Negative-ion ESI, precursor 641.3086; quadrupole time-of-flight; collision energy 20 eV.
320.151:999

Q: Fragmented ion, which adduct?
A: [2M-H]-
Q: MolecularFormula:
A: C17H23NO5
